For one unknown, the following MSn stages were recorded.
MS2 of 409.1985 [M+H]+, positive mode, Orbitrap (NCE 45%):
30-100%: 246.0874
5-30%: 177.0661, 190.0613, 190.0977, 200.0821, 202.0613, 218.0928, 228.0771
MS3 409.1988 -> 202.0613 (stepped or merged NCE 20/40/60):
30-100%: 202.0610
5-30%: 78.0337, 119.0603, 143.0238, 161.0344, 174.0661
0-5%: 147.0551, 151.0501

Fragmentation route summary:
C21H25N6O3+ -(C11H17N3O)-> C10H8N3O2+
Q: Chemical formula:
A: C21H24N6O3
Q: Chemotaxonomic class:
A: Diazinanes / Piperazines
Q: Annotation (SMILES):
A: Cc1oc2ncnc(N3CCOCC3)c2c1C(=O)N1CCN(c2ccccn2)CC1
Q: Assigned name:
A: 4-{6-METHYL-5-[4-(PYRIDIN-2-YL)PIPERAZINE-1-CARBONYL]FURO[2,3-D]PYRIMIDIN-4-YL}MORPHOLINE
